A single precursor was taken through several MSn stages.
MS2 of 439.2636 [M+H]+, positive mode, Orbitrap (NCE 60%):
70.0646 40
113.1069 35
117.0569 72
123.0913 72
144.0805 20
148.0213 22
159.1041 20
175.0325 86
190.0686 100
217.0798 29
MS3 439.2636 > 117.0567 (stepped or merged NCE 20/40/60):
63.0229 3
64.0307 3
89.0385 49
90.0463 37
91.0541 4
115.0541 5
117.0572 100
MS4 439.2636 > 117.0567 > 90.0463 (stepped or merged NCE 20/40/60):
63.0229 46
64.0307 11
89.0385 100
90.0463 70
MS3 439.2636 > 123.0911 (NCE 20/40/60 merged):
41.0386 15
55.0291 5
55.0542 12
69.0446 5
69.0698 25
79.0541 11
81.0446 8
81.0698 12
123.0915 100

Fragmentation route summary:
C24H35N6S+ -(C17H24N4S)-> C7H11N2+
{"formula": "C24H34N6S", "smiles": "CC(C)c1ccc(-c2cn3nc(N4CCC(CN5CCN(C)CC5)CC4)sc3n2)cc1"}
